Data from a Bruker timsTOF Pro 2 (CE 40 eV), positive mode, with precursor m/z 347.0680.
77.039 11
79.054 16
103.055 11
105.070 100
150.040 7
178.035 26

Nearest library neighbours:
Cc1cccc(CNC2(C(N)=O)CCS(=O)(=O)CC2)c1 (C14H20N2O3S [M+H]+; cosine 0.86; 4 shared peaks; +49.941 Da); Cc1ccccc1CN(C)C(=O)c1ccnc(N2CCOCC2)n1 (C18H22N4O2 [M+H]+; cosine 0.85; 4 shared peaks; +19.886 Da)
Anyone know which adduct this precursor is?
[M+H]+
Neutral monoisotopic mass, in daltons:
346.0599
Possible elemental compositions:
C11H14F4N2O4S (-0.9 ppm), C17H7FN6O2 (-2.1 ppm), C14H13F3N2O3S (+2.4 ppm), C7H16ClF4N4O3P (+6.5 ppm), C9H20ClN4O4PS (-7.0 ppm); 125 CHNOPSFCl formulas within 10 ppm
MolecularFormula:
C14H13F3N2O3S
Marker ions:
77.039 = phenyl
What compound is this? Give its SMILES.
Cc1ccc(C)c(S(=O)(=O)Nc2cc(C(F)(F)F)c[nH]c2=O)c1
